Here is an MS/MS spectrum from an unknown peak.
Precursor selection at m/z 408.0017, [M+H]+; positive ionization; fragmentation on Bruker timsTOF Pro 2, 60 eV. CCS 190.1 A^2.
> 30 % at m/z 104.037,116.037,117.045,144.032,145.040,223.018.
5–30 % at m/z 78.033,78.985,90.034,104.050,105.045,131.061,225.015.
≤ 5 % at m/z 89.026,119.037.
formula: C16H14BrN3O3S
smiles: Cc1cc(NC(=O)c2nc(S(C)(=O)=O)n3ccccc23)ccc1Br
name: N-(4-bromo-3-methylphenyl)-3-methanesulfonylimidazo[1,5-a]pyridine-1-carboxamide
